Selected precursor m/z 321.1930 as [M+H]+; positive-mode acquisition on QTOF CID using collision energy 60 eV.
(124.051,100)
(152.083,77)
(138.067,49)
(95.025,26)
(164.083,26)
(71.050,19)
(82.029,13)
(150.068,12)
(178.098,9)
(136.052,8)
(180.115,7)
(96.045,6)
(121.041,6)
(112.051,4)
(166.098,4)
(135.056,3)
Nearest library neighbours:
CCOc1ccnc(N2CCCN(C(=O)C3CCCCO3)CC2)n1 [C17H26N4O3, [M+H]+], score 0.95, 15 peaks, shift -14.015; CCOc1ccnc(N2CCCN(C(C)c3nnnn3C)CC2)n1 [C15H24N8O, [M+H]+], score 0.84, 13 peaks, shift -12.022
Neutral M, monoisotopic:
320.1848
Which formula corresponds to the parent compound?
C16H24N4O3
2D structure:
CCOc1ccnc(N2CCCN(C(=O)C3CCCO3)CC2)n1
